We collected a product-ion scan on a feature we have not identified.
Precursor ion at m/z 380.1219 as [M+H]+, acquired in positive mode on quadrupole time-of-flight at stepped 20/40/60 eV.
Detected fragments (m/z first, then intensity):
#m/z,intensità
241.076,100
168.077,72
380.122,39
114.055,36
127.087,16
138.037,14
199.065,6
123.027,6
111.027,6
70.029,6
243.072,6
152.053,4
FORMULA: C16H21N5O2S2
SMILES: Cn1c(SCC(=O)N2CCc3sccc3C2)nnc1N1CCOCC1
